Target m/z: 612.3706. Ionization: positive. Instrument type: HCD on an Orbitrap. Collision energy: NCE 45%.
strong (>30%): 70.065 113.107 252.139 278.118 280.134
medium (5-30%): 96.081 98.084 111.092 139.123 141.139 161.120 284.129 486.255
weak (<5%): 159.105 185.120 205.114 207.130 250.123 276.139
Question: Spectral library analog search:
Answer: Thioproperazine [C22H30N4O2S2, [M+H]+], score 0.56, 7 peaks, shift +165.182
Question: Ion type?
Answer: [M+H]+
Question: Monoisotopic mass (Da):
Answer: 611.3636
Question: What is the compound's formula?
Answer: C37H46FN5O2
Question: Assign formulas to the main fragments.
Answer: 278.118 C18H16NO2+; 252.139 C17H18NO+; 113.107 C6H13N2+
Question: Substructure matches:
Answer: amide, tertiary amine, benzene ring, indole, piperazine, aryl fluoride
Question: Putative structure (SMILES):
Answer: Cc1c(C)n(CCCN2CCN(C)CC2)c2ccc(Oc3cccc(C(=O)N4CCN(CCc5ccc(F)cc5)CC4)c3)cc12
